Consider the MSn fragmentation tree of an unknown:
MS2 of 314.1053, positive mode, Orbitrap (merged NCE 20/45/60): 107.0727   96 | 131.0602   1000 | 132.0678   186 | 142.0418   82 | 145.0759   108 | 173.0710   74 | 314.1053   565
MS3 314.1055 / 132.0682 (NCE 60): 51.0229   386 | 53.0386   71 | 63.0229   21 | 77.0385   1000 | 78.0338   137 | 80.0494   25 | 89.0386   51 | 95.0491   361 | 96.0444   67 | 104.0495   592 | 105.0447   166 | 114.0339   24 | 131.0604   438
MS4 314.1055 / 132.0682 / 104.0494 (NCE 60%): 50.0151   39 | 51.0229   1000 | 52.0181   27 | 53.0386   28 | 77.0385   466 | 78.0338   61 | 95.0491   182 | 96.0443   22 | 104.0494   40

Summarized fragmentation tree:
C17H17ClN3O+, minus C9H9ClNO gives C8H8N2+, minus CH2N gives C7H6N+
The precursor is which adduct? [M+H]+
Elemental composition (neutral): C17H16ClN3O
Q: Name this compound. 3-(1H-1,3-BENZODIAZOL-5-YL)-N-(3-CHLORO-4-METHYLPHENYL)PROPANAMIDE
SMILES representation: c1(Cl)cc(NC(=O)CCc2ccc3nc[nH]c3c2)ccc1C
